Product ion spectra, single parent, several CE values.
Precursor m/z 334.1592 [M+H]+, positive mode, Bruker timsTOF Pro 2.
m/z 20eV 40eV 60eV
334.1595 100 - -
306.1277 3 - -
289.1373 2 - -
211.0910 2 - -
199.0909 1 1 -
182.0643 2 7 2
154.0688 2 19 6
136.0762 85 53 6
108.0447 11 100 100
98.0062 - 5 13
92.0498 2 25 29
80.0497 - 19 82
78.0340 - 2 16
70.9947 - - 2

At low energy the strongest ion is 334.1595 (C17H24N3O2S+), but at high energy 108.0447 (C6H6NO+) outgrows it.
FRAGMENTS: 154.0688 C8H12NS+, 136.0762 C8H10NO+, 108.0447 C6H6NO+, 98.0062 C4H4NS+, 92.0498 C6H6N+, 80.0497 C5H6N+, 78.0340 C5H4N+
FORMULA: C17H23N3O2S
SMILES: CCOc1ncccc1CNC(=O)Cc1csc(C(C)(C)C)n1
